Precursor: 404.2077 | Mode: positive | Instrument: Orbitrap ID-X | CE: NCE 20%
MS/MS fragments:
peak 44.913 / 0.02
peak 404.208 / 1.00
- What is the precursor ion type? [M+H]+
- Possible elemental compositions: C23H25N5O2 (-1.0 ppm), C13H31F2N7OS2 (+1.2 ppm), C15H27ClFN9O (-1.7 ppm); 40 CHNOPSFCl formulas within 5 ppm
- Candidate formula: C23H25N5O2
- State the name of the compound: 2-(3,5-dimethyl-1,2-oxazol-4-yl)-1-[5-(6-phenylpyridazin-3-yl)-octahydropyrrolo[3,4-c]pyrrol-2-yl]ethan-1-one
- Annotated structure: Cc1noc(C)c1CC(=O)N1CC2CN(c3ccc(-c4ccccc4)nn3)CC2C1
